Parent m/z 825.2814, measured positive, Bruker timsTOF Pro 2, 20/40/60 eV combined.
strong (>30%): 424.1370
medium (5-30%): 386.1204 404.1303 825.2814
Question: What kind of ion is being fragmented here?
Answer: [2M+Na]+
Question: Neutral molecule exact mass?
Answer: 401.1463
Question: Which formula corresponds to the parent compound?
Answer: C20H18F3N5O
Question: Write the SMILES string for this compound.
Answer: O=C(Nc1cc(C(F)(F)F)ccc1N1CCCC1)c1ncn(-c2ccccc2)n1
